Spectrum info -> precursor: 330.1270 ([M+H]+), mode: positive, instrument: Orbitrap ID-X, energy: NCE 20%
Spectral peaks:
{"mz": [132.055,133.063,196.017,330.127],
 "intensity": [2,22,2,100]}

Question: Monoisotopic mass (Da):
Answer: 329.1198
Question: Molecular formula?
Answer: C17H19N3O2S
Question: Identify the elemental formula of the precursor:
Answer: C17H20N3O2S+
Question: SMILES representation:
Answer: Cc1cc(C)c(C)c(S(=O)(=O)Nc2ccn3nccc3c2)c1C
